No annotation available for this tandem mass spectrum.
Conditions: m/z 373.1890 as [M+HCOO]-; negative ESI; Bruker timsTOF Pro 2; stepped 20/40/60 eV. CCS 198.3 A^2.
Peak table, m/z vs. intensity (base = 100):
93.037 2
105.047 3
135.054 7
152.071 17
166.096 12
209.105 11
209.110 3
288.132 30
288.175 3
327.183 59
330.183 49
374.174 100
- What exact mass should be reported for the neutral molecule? 328.1899
- PRECURSOR_FORMULA: C19H25N4O4-
- Formula: C18H24N4O2
- Sum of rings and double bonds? 9
- Deduced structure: C1CCC(Cn2cc(NC(=O)NCCc3cccc(C)c3)cn2)O1
